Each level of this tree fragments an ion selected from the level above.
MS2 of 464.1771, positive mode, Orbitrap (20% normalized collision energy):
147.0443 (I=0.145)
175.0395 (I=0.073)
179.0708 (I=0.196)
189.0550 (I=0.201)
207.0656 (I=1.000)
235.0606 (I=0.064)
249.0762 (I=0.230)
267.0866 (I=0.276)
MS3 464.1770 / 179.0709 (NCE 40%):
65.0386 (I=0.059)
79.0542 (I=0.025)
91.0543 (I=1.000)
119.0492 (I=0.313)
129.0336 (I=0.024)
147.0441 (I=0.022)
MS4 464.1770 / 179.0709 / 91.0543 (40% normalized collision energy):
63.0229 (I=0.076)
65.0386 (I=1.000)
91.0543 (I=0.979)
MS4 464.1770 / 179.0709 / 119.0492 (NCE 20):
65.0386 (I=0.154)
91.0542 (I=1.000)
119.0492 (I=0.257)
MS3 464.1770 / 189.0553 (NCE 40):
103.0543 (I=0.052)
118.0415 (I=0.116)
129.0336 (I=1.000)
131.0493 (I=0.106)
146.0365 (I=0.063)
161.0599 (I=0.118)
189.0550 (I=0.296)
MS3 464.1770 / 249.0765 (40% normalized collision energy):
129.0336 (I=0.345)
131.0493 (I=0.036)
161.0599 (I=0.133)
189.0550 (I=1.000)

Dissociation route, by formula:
C19H30NO12+, minus C9H19NO9 gives C10H11O3+, minus C3H4O3 gives C7H7+
C19H30NO12+, minus C9H19NO9 gives C10H11O3+, minus C2H4O2 gives C8H7O+
C19H30NO12+, minus C8H21NO9 gives C11H9O3+
C19H30NO12+, minus C6H17NO7 gives C13H13O5+
Precursor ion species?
[M+NH4]+
Suggest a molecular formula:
C19H26O12
Classification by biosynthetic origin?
Terpenoids; Monoterpenoids
Propose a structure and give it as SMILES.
COC(=O)C1=COC(OC2OC(CO)C(O)C(O)C2O)C2C(COC(C)=O)=CC(O)C12
State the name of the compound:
Daphylloside
Typical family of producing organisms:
Rubiaceae
